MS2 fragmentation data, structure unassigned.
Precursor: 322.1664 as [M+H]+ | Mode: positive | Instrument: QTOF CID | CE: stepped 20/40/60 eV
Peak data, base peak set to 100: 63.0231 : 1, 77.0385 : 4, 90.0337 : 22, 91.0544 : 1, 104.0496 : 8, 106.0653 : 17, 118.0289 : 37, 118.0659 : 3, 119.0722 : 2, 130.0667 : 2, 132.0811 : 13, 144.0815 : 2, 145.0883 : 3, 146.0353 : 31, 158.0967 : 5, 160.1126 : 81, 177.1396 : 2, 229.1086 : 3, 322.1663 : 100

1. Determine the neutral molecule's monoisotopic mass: 321.1590
2. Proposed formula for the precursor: C18H20N5O+
3. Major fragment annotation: 160.1126 C11H14N+, 146.0353 C7H4N3O+, 132.0811 C9H10N+, 106.0653 C7H8N+, 90.0337 C6H4N+
4. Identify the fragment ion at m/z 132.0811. C9H10N+
5. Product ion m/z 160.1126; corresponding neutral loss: C7H6N4O
6. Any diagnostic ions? 77.0385 = phenyl
7. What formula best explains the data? C18H19N5O
8. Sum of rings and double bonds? 12
9. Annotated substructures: amide, aniline nitrogen, benzene ring, piperidine
10. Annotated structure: O=C(NC1CCN(c2ccccc2)CC1)c1ccc2[nH]nnc2c1
